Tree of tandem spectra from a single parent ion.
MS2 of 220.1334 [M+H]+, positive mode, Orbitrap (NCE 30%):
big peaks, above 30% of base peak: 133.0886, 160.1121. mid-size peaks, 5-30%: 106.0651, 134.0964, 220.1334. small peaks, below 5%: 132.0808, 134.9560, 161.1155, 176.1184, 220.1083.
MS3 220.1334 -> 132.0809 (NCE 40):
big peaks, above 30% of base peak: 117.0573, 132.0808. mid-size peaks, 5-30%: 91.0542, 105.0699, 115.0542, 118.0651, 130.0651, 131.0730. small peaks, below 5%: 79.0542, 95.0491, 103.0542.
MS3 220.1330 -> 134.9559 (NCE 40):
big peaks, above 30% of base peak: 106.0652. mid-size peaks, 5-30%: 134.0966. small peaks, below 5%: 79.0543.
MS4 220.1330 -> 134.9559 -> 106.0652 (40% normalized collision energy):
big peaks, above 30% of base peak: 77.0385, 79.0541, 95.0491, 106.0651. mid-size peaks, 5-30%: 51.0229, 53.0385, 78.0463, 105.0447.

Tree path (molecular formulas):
C13H18NO2+ -(C4H8O2)-> C9H10N+
What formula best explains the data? C13H17NO2. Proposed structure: CC(CC(=O)O)N1CCCc2ccccc21.
